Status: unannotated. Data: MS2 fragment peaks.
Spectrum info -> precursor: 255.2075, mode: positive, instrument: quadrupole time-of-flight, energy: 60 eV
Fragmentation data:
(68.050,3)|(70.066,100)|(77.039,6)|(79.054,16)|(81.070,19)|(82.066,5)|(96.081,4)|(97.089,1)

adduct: [M+H]+
precursor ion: C14H27N2O2+
formula: C14H26N2O2
rdbe: 3
smiles: CCOC1CC(N(C)C(=O)C2CCCN2)C1(C)C
name: (2S)-N-(3-ethoxy-2,2-dimethylcyclobutyl)-N-methylpyrrolidine-2-carboxamide
